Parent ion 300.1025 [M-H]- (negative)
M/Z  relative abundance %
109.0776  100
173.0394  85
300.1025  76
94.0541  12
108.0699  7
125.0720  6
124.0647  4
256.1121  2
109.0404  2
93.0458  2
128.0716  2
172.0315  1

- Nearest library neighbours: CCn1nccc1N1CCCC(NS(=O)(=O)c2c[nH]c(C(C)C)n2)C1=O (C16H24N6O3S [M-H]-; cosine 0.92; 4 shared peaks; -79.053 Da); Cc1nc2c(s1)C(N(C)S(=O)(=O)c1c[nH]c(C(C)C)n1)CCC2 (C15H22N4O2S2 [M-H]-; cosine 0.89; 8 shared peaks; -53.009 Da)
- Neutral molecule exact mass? 301.1096
- Which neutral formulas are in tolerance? C10H13F2N7O2 (-0.3 ppm), C12H19N3O4S (+0.5 ppm), C12H16F5NO2 (-1.1 ppm), C9H17F2N3O6 (+4.1 ppm), C10H22ClFN3O2P (-8.1 ppm); 42 CHNOPSFCl formulas within 10 ppm
- Elemental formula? C12H19N3O4S
- Formula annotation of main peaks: 173.0394 C6H9N2O2S-; 109.0776 C6H9N2-; 108.0699 C6H8N2-; 94.0541 C5H6N2-
- Present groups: carboxylic acid, sulfonamide, pyrrolidine, imidazole
- What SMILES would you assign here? CC(C)c1nc(S(=O)(=O)N2C(C)CCC2C(=O)O)c[nH]1
- Instrument: Bruker timsTOF Pro 2
- Energy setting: stepped 20/40/60 eV
- CCS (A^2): 164.6
